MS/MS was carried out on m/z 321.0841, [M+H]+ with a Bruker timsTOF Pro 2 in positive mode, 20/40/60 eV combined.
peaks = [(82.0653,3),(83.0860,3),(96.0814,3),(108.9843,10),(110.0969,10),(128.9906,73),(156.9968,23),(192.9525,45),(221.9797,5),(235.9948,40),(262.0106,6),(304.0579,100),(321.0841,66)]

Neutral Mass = 320.0762
Formula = C13H18ClFN2O2S
Fragments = 304.0579 C13H16ClFNO2S+, 235.9948 C8H8ClFNO2S+, 192.9525 C6H3ClFO2S+, 128.9906 C6H3ClF+, 108.9843 C6H2Cl+
Groups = primary amine, sulfonamide, benzene ring, piperidine, aryl fluoride, aryl chloride
Name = 1-[1-(2-chloro-5-fluorobenzenesulfonyl)piperidin-3-yl]ethan-1-amine
Smiles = CC(N)C1CCCN(S(=O)(=O)c2cc(F)ccc2Cl)C1
